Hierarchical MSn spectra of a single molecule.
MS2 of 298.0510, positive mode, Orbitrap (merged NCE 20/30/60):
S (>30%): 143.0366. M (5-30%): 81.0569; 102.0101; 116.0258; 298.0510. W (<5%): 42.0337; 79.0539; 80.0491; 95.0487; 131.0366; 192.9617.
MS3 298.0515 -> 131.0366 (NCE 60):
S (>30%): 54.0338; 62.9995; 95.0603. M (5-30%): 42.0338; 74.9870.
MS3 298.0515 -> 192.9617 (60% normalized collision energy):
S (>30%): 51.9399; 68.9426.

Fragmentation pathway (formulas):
C13H14Cl2N3O+ -(C8H6ClNO)-> C5H8ClN2+
What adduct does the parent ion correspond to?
[M+H]+
Which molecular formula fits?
C13H13Cl2N3O
Please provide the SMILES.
Cc1nn(CC(=O)Nc2ccccc2Cl)c(C)c1Cl
